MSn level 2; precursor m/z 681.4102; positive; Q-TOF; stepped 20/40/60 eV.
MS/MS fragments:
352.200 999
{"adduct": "[2M+Na]+", "neutral_mass": "329.2103", "formula": "C19H27N3O2", "precursor_ion": "C38H54N6NaO4+", "fragments": "352.200 C19H27N3NaO2+"}
